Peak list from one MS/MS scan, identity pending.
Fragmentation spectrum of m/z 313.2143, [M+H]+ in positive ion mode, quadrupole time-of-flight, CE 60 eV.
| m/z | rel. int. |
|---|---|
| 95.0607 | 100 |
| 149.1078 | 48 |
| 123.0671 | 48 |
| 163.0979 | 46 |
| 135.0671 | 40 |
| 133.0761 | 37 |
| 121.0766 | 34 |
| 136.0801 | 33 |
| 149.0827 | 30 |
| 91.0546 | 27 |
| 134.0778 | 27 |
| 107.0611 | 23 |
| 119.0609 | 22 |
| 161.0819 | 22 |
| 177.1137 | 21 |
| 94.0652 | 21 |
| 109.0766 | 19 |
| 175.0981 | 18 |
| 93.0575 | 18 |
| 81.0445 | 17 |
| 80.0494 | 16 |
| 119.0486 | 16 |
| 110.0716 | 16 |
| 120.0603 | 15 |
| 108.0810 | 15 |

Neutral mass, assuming [M+H]+: 313.2143 - 1.0073 = 312.2070 Da.
17 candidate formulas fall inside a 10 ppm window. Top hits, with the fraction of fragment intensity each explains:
C14H25FN6O -1.2 ppm, 84%
C17H24N6 +2.5 ppm, 90%
C14H28N6S -8.3 ppm, 86%
Fragments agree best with C17H24N6, which has 9 rings plus double bonds and a +2.5 ppm error.
Fragment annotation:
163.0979 C8H11N4+, loss of C9H14N2
149.1078 C9H13N2+, loss of C8H12N4
149.0827 C7H9N4+, loss of C10H16N2
135.0671 C6H7N4+, loss of C11H18N2
133.0761 C8H9N2+, loss of C9H16N4
123.0671 C5H7N4+, loss of C12H18N2
121.0766 C7H9N2+, loss of C10H16N4
107.0611 C6H7N2+, loss of C11H18N4
95.0607 C5H7N2+, loss of C12H18N4
Putative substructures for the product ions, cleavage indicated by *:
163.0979 *N(*)c1cc(NCC2CC2)ncn1
149.1078 *CCCC(C*)c1ccnn1C
95.0607 *C(*)c1ccnn1C
The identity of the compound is Cn1nccc1C1CCCN(c2cc(NCC3CC3)ncn2)C1, formula C17H24N6.
